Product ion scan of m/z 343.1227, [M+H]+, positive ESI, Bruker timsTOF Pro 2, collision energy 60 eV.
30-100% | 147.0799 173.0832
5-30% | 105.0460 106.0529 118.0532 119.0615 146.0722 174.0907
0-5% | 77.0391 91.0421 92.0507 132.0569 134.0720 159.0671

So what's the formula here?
C17H18N4O2S
Propose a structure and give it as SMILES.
Cc1ccc(C)c(S(=O)(=O)Nc2cccc(-c3ncn(C)n3)c2)c1
